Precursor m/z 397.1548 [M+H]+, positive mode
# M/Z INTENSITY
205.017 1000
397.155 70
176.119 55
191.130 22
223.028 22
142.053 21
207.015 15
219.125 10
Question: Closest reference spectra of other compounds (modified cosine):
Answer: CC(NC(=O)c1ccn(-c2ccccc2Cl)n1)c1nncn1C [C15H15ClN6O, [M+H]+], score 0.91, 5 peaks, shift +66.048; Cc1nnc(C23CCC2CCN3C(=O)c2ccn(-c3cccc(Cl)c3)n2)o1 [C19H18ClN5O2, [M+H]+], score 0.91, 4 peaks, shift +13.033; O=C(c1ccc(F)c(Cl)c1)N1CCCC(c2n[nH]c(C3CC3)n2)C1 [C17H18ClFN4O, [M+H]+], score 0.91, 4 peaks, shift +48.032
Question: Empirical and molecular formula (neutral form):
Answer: C20H21ClN6O
Question: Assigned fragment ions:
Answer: 205.017 C10H6ClN2O+; 176.119 C10H14N3+
Question: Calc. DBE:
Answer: 13
Question: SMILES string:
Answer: O=C(c1ccn(-c2ccccc2Cl)n1)N1CCCC(c2n[nH]c(C3CC3)n2)C1
Question: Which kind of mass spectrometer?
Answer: Bruker timsTOF Pro 2
Question: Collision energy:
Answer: 40 eV
Question: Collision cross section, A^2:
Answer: 194.5
